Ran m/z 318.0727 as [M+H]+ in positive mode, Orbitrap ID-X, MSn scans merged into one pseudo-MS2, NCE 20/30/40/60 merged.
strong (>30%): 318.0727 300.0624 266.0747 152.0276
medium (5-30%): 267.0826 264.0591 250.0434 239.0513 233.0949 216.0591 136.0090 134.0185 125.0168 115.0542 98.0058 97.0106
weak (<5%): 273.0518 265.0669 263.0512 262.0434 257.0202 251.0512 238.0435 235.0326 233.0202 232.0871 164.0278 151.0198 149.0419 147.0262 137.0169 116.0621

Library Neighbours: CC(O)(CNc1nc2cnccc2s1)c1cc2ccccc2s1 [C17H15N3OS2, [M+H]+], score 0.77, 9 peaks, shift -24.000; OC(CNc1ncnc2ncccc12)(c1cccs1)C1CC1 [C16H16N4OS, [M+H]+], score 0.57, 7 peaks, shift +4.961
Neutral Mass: 317.0657
Candidate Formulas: C15H15N3OS2 (-0.7 ppm), C13H17FNO3PS (+1.1 ppm), C10H7F4N7O (+1.9 ppm), C23H8FN (+4.2 ppm); 32 CHNOPSFCl formulas within 5 ppm
Formula: C15H15N3OS2
Neutral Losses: H2O (water) to 300.0624
Groups: alcohol; pyridine; thiophene; thiazole
Smiles: OC(CNc1nc2cnccc2s1)(c1cccs1)C1CC1
